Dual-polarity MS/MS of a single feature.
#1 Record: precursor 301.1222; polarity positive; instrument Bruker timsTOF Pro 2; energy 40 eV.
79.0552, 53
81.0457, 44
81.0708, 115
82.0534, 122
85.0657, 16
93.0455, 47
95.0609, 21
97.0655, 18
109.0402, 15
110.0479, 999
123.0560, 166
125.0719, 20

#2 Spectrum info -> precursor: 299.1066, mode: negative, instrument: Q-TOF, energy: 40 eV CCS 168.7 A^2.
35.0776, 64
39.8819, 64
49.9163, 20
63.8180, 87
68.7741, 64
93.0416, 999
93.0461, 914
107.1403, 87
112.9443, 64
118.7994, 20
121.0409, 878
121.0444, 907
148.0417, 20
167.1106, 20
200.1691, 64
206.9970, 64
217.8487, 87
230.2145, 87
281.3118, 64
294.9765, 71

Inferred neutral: 300.1149 from 301.1222 as [M+H]+, 300.1139 from 299.1066 as [M-H]-
Deduce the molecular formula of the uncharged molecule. C13H20N2O4S. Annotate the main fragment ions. from the [M+H]+ precursor, 123.0560 C6H7N2O+, 110.0479 C5H6N2O+, 82.0534 C4H6N2+, 81.0708 C6H9+, 79.0552 C6H7+. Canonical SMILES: C1CCOC(CS(=O)(=O)Nc2cccnc2OCC)C1. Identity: N-(2-ethoxypyridin-3-yl)-1-(oxan-2-yl)methanesulfonamide.
